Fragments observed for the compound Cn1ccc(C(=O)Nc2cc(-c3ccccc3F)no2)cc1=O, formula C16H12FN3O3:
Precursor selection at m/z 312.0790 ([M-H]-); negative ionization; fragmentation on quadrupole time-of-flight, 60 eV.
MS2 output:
147.020:100 105.022:54[C6H3NO-] 119.025:51[C6H3N2O-] 132.032:51[C7H4N2O-] 185.052:35 80.050:30[C5H6N-] 156.032:27[C9H4N2O-] 118.029:25[C7H4NO-] 114.035:24[C8H4N-] 108.046:21[C6H6NO-] 133.040:16[C7H5N2O-] 148.028:16 75.024:13[C6H3-] 104.038:12[C6H4N2-] 252.057:10[C14H7FN3O-] 134.041:10[C8H5FN-] 106.029:9[C6H4NO-] 90.036:4 118.017:3[C6H2N2O-] 165.049:3
